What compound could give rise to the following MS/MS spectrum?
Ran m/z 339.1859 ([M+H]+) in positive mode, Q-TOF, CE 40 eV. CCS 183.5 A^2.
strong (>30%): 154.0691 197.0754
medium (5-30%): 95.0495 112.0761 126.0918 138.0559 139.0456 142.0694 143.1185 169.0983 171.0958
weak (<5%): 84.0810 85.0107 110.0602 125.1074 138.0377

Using [M+H]+, the arithmetic 339.1859 - 1.0073 gives 338.1786 Da for M.
Only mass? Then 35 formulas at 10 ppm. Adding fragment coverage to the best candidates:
C13H27FN4O3S -0.5 ppm, 65%
C14H31N2O3PS -2.0 ppm, 68%
C16H26N4O2S +2.9 ppm, 99%
C11H27ClN8S +5.4 ppm, 80%
C9H23FN10OS +7.4 ppm, 99%
Tied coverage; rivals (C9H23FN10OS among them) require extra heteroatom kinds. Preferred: C16H26N4O2S, +2.9 ppm, RDBE 6.
Interpreting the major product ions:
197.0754 C9H13N2OS+, loss of C7H14N2O
171.0958 C8H15N2S+, loss of C8H12N2O2
154.0691 C8H12NS+, loss of C8H15N3O2
142.0694 C7H12NS+, loss of C9H15N3O2
112.0761 C6H10NO+, loss of C10H17N3OS
Which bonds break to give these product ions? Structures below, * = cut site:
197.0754 *C(=O)NCCc1csc(C(C)C)n1
171.0958 *NCCc1csc(C(C)C)n1
154.0691 *CCc1csc(C(C)C)n1
142.0694 *Cc1csc(C(C)C)n1
Conclusion: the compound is CNC(=O)C1CCCC1NC(=O)NCCc1csc(C(C)C)n1, formula C16H26N4O2S.
